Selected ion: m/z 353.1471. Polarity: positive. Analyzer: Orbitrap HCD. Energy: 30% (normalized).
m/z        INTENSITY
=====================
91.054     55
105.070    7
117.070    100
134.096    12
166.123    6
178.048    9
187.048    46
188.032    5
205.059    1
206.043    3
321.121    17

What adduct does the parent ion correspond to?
[M+H]+
Formula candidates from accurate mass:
C18H19F3N2O2 (-0.1 ppm), C13H25N2O7P (-0.3 ppm), C13H22F6N2S (-2.7 ppm), C15H26ClFN2O2S (+3.0 ppm), C15H29ClN2OS2 (-3.3 ppm); 37 CHNOPSFCl formulas within 5 ppm
Give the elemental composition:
C18H19F3N2O2
MS2 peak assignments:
187.048 C8H6F3N2+, 117.070 C9H9+, 91.054 C7H7+
Which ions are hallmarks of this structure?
91.054 = benzyl/tropylium
SMILES:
COCC(Cc1ccccc1)NC(=O)Cc1cccc(C(F)(F)F)n1
